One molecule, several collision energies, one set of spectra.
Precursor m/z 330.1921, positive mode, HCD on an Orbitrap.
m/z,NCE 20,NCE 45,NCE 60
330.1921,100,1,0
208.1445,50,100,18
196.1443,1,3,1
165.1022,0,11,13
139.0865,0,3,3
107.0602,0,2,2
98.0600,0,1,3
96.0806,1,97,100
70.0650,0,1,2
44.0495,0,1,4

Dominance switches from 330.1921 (C17H24N5O2+) to 96.0806 (C6H10N+) across the collision energy range.
How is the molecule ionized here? [M+H]+. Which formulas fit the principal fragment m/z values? 208.1445 C11H18N3O+; 165.1022 C9H13N2O+; 96.0806 C6H10N+. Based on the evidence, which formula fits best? C17H23N5O2. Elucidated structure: CC(C)c1nnc(C2CCN(CC(=O)Nc3cccnc3)CC2)o1.
